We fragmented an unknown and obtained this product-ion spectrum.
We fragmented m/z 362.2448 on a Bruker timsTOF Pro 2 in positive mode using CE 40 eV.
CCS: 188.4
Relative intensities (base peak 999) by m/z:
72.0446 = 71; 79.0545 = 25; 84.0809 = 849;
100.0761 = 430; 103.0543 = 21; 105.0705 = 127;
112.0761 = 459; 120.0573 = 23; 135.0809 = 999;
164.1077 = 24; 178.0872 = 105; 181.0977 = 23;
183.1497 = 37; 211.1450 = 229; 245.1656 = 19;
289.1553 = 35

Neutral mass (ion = [M+H]+): 362.2448 - 1.0073 = 361.2375 Da.
10 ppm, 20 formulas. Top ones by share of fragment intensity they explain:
C13H31N9OS +0.8 ppm, 99%
C20H31N3O3 +2.7 ppm, 100%
C14H32N7O2P +5.6 ppm, 96%
C13H28FN9O2 +7.0 ppm, 96%
Tied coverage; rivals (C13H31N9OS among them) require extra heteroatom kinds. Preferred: C20H31N3O3, +2.7 ppm, RDBE 7.
Subformula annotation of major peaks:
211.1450 C11H19N2O2+, loss of C9H13NO
178.0872 C10H12NO2+, loss of C10H20N2O
135.0809 C9H11O+, loss of C11H21N3O2
112.0761 C6H10NO+, loss of C14H22N2O2
105.0705 C8H9+, loss of C12H23N3O3
100.0761 C5H10NO+, loss of C15H22N2O2
84.0809 C5H10N+, loss of C15H22N2O3; tetrahydropyridinium (piperidine type)
Structure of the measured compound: N1,N1-diethyl-N3-[2-(2-methoxyphenyl)ethyl]piperidine-1,3-dicarboxamide, C20H31N3O3, CCN(CC)C(=O)N1CCCC(C(=O)NCCc2ccccc2OC)C1.
